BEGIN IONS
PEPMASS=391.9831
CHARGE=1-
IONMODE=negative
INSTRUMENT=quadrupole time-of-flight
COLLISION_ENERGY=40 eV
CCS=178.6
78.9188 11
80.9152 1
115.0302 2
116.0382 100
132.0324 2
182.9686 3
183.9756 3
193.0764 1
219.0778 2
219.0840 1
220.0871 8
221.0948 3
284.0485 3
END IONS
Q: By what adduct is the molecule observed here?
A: [M-H]-
Q: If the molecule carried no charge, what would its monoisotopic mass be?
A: 392.9895
Q: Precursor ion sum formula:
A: C14H11BrN5O2S-
Q: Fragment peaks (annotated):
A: 182.9686 C7H6BrN-, 78.9188 Br-
Q: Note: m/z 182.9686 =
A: C7H6BrN-
Q: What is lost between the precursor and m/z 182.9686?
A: C7H5N4O2S
Q: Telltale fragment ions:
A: 78.9188 = bromide
Q: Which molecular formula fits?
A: C14H12BrN5O2S
Q: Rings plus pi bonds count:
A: 11
Q: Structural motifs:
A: aniline nitrogen, sulfonamide, benzene ring, aryl bromide
Q: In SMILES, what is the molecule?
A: Cc1cc(NS(=O)(=O)c2cccc(-n3cnnn3)c2)ccc1Br
